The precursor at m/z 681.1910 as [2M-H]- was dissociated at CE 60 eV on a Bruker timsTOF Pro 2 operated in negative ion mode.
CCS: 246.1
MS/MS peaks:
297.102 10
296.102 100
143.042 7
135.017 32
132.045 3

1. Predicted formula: C15H14F3N3O3
2. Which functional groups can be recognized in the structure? carboxylic acid; amide; benzene ring; pyrazole; trifluoromethyl
3. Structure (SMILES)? n1c(C(F)(F)F)ccn1C(C)C(=O)Nc1cccc(CC(=O)O)c1
